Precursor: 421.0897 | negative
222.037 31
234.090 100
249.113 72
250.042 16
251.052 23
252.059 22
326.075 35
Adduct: [M+Cl]-
Candidate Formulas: C16H17F3N4O4 (+0.3 ppm), C22H18N4OS (+0.4 ppm), C15H24F2O7S (-2.0 ppm), C21H22O5S (+3.9 ppm); 75 CHNOPSFCl formulas within 5 ppm
Formula: C22H18N4OS
Fragments: 326.075 C20H12N3S-
Class: Organosulfur compounds > Thioethers > Aryl thioethers
Smiles: CNC(=O)c1ccccc1Sc1ccc2c(C=Cc3ccccn3)n[nH]c2c1
Name: Axitinib
Instrument: Orbitrap ID-X
Collision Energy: NCE 60%
